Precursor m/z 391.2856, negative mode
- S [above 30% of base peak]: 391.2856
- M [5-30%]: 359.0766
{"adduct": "[M-H]-", "neutral_mass": "392.2927", "formula": "C24H40O4", "instrument": "Orbitrap ID-X", "collision_energy": "20% (normalized)"}
